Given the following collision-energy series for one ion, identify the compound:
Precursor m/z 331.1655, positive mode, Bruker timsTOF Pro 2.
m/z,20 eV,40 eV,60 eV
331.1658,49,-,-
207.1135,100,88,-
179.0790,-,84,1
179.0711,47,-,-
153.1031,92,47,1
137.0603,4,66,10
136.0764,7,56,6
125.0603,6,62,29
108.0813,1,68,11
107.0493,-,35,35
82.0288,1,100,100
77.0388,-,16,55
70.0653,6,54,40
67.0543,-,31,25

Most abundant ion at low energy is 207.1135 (C11H15N2O2+); at high energy it is 82.0288 (C4H4NO+).
Q: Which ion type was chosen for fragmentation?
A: [M+H]+
Q: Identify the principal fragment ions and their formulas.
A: 207.1135 C11H15N2O2+, 179.0711 C10H11O3+, 153.1031 C8H13N2O+, 137.0603 C8H9O2+, 136.0764 C8H10NO+, 125.0603 C7H9O2+, 108.0813 C7H10N+, 107.0493 C7H7O+
Q: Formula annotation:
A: C18H22N2O4
Q: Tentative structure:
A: COc1cccc(OCCC(=O)N2CCCC2c2cc(C)no2)c1
